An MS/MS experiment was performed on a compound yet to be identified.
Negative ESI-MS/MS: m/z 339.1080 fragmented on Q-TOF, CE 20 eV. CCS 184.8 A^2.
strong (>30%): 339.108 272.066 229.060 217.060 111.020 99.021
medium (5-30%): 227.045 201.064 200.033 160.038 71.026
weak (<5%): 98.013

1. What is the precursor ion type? [M-H]-
2. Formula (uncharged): C15H15F3N4O2
3. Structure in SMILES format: C(Nc1cccc(C(F)(F)F)c1)C(=O)NCc1nc(C2CC2)no1
4. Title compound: N-[(3-cyclopropyl-1,2,4-oxadiazol-5-yl)methyl]-2-{[3-(trifluoromethyl)phenyl]amino}acetamide
